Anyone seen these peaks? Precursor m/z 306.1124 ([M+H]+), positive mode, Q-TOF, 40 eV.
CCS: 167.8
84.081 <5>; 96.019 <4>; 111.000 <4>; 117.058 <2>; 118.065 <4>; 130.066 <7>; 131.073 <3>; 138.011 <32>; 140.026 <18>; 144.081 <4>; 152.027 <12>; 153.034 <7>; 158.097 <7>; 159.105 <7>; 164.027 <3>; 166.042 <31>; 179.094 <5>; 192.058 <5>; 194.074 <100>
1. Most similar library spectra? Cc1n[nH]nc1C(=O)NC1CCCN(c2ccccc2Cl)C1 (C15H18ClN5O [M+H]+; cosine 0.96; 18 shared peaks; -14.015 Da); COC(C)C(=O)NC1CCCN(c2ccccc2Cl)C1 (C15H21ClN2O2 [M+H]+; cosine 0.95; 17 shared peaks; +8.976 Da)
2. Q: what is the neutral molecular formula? C14H16ClN5O
3. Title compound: N-[1-(2-chlorophenyl)piperidin-3-yl]-1H-1,2,3-triazole-4-carboxamide
4. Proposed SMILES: O=C(NC1CCCN(c2ccccc2Cl)C1)c1c[nH]nn1
